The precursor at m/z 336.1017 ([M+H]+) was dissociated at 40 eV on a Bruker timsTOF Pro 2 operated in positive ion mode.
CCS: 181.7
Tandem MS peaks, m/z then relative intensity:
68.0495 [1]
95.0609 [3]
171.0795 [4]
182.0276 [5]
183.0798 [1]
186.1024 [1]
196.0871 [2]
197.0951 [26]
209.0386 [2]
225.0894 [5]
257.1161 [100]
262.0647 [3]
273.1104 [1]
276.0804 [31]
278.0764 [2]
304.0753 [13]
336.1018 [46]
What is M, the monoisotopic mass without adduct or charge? 335.0940. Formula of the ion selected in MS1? C15H18N3O4S+. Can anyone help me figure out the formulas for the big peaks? 304.0753 C14H14N3O3S+; 276.0804 C13H14N3O2S+; 257.1161 C14H15N3O2+. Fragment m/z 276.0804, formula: C13H14N3O2S+. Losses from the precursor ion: CH4O (methanol) to 304.0753. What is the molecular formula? C15H17N3O4S. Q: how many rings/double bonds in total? 9. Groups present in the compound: ester, methoxy, benzene ring. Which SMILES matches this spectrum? COC(=O)C1CCc2nnc(-c3ccc(S(C)(=O)=O)cc3)n2C1.
